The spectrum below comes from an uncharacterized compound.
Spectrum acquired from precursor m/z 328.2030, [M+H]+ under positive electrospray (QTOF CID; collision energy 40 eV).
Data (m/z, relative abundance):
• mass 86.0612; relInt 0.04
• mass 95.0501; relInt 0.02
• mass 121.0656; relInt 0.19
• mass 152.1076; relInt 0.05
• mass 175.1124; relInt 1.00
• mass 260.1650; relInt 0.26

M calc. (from [M+H]+): 328.2030 - 1.0073 = 327.1957 Da
Tolerance 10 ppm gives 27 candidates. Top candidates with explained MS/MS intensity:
C19H25N3O2 +3.2 ppm, 100%
C9H23F2N9O2 +4.4 ppm, 100%
C12H22FN9O +7.9 ppm, 100%
Fragments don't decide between C19H25N3O2 and C9H23F2N9O2 here. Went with C19H25N3O2 (+3.2 ppm, RDBE 9).
Main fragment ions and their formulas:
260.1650 C16H22NO2+, loss of C3H4N2
175.1124 C12H15O+, loss of C7H11N3O
152.1076 C9H14NO+, loss of C10H12N2O
121.0656 C8H9O+, loss of C11H17N3O
86.0612 C4H8NO+, loss of C15H18N2O
Which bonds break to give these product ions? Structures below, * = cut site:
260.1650 *CCCNC(=O)C1(c2ccc(OC)cc2)CCCC1
175.1124 *C1(c2ccc(OC)cc2)CCCC1
152.1076 *CCCNC(=O)C1(*)CCCC1
86.0612 *CCCNC(*)=O
The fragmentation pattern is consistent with COc1ccc(C2(C(=O)NCCCn3ccnc3)CCCC2)cc1, formula C19H25N3O2.
